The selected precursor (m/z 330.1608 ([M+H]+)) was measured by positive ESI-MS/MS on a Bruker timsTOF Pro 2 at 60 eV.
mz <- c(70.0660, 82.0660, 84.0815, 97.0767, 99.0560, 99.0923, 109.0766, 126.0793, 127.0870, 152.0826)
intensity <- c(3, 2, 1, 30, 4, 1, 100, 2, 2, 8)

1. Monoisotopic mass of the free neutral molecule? 329.1522
2. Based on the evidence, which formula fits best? C13H23N5O3S
3. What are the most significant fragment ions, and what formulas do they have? 152.0826 C7H10N3O+, 109.0766 C6H9N2+, 97.0767 C5H9N2+
4. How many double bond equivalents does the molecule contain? 5
5. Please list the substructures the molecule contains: sulfonamide; urea; pyrazole
6. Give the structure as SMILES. O=S(C)(=O)N1CCCN(C(=O)NCc2cnn(C)c2C)CC1
